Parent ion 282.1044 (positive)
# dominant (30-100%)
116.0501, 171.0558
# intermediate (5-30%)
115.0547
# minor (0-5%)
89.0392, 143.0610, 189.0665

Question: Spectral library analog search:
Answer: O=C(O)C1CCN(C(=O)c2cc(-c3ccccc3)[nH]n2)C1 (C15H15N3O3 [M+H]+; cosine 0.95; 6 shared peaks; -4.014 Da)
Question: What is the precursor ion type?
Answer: [M+H]+
Question: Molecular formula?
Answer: C16H12FN3O
Question: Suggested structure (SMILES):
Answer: O=C(Nc1ccccc1F)c1cc(-c2ccccc2)[nH]n1
Question: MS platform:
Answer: Bruker timsTOF Pro 2
Question: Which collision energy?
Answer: 40 eV
Question: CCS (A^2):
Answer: 164.4
